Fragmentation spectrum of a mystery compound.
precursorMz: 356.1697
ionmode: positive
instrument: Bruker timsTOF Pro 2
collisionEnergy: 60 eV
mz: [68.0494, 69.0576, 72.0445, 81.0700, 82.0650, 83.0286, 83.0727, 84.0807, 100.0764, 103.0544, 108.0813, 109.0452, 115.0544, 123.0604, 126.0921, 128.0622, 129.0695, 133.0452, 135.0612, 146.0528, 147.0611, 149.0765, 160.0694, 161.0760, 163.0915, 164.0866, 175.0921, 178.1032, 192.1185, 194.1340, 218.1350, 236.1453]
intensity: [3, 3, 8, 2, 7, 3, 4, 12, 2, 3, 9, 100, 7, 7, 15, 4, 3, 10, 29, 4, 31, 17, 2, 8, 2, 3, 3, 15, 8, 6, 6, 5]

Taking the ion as [M+H]+, the neutral mass is 356.1697 - 1.0073 = 355.1624 Da.
Elemental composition C18H26FNO3S (+1.9 ppm, RDBE 6), picked from 48 formulas within 10 ppm.
Diagnostic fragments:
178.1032 C11H13FN+, loss of C7H14O3S
149.0765 C10H10F+, loss of C8H17NO3S
147.0611 C10H8F+, loss of C8H19NO3S
135.0612 C9H8F+, loss of C9H19NO3S
126.0921 C7H12NO+, loss of C11H15FO2S
109.0452 C7H6F+, loss of C11H21NO3S; fluorobenzyl
84.0807 C5H10N+, loss of C13H17FO3S; tetrahydropyridinium (piperidine type)
Fragment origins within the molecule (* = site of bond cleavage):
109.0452 *Cc1cccc(F)c1
84.0807 *C1CCN(*)CC1
The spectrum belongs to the C18H26FNO3S compound c1(CC2CCN(C(=O)CS(=O)(=O)C(C)(C)C)CC2)cccc(F)c1.
